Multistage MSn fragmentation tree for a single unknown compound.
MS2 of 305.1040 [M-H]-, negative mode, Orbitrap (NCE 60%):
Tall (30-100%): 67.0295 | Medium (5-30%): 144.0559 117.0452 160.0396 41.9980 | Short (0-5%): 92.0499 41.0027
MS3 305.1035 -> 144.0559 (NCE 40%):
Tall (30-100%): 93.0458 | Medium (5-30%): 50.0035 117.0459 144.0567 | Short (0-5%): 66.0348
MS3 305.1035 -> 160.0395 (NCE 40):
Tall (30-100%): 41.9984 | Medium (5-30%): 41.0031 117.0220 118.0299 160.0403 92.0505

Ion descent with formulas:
C17H13N4O2- -(C9H7NO2)-> C8H6N3-
C17H13N4O2- -(C8H7N3)-> C9H6NO2-
FORMULA: C17H14N4O2
SMILES: CC(=O)c1cccc(NC(=O)c2ccc(-n3cccn3)nc2)c1
